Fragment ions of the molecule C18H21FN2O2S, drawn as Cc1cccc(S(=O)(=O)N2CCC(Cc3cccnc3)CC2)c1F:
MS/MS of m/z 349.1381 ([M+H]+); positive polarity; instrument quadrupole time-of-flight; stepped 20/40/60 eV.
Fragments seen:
82.0659(17); 93.0580(10); 94.0656(8); 106.0659(2); 117.0580(2); 118.0657(21); 120.0810(3); 130.0657(5); 132.0813(8); 144.0812(4); 145.0887(3); 146.0966(2); 175.1235(11); 349.1389(100)
